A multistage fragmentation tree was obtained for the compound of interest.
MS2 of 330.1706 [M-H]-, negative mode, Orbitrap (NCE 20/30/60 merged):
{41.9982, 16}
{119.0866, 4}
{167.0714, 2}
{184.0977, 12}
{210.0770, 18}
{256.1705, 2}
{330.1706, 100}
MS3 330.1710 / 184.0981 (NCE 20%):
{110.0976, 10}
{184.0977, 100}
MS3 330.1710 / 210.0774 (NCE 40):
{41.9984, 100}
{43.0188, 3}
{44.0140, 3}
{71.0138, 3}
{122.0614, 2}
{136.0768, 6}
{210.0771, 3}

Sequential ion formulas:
C19H24NO4-, minus C10H10O gives C9H14NO3-
C19H24NO4-, minus C9H12 gives C10H12NO4-
FORMULA	C19H25NO4
SMILES	CCc1ccccc1CC(=O)NC1CCOC2(C1)CC(C(=O)O)C2
